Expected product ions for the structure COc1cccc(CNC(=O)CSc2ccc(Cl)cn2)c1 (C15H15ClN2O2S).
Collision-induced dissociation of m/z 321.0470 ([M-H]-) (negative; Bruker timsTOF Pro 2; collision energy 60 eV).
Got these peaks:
115.0081 = 6
122.0071 = 16 C6H4NS-
127.9905 = 22
143.9684 = 100 C5H3ClNS-
190.0107 = 5
231.0326 = 8
240.0212 = 6
266.0231 = 5
CCS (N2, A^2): 172.7
